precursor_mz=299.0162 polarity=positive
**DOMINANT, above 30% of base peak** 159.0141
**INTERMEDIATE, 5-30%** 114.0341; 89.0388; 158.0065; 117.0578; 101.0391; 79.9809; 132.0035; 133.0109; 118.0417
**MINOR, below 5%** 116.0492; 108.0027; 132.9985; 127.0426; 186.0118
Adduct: [M+H]+
Candidate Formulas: C11H10N2O4S2 (+2.4 ppm), C14H9F3S2 (-2.9 ppm), C7H8ClFN4O6 (-9.1 ppm), C7H3F5N6S (+9.8 ppm); 75 CHNOPSFCl formulas within 10 ppm
Formula: C11H10N2O4S2
Fragments: 158.0065 C9H4NS+, 79.9809 H2NO2S+
Name: methyl 4-(4-sulfamoylphenyl)-1,3-thiazole-2-carboxylate
Smiles: COC(=O)c1nc(-c2ccc(S(N)(=O)=O)cc2)cs1
Instrument: Bruker timsTOF Pro 2
Collision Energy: 60 eV
Ccs: 168.3
